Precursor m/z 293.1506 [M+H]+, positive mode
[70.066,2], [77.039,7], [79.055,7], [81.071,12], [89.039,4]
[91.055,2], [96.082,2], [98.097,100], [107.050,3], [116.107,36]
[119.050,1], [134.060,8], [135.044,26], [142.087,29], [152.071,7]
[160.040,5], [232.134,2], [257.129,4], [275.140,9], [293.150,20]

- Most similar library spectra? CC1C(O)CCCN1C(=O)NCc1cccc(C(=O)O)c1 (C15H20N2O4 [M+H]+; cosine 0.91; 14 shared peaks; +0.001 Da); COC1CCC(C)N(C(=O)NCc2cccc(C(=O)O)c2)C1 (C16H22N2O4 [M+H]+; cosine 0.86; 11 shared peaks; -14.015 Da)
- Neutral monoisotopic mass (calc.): 292.1423
- Formula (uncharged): C15H20N2O4
- Precursor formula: C15H21N2O4+
- From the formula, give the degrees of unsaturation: 7
- Please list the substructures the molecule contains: carboxylic acid; alcohol; urea; benzene ring; piperidine
- Name: rac-3-({[(3R,5S)-3-hydroxy-5-methylpiperidine-1-carbonyl]amino}methyl)benzoic acid
- Propose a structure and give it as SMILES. CC1CC(O)CN(C(=O)NCc2cccc(C(=O)O)c2)C1
- Which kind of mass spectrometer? Bruker timsTOF Pro 2
- Energy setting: 20/40/60 eV combined
- CCS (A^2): 164.1
